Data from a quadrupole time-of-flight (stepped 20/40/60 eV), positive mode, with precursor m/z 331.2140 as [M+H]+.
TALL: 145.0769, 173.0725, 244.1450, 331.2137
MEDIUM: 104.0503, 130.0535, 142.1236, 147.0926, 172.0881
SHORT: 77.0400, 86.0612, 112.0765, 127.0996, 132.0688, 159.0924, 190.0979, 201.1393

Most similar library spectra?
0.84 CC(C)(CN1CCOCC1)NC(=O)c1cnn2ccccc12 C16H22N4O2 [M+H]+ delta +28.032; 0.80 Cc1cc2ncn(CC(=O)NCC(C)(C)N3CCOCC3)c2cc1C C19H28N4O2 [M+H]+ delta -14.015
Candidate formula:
C18H26N4O2
Annotation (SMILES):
c1c(C(=O)NC(C)(C)CN2CCOCC2)ccc2nc(C)n(C)c12
Library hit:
1,2-dimethyl-N-[2-methyl-1-(morpholin-4-yl)propan-2-yl]-1H-1,3-benzodiazole-6-carboxamide
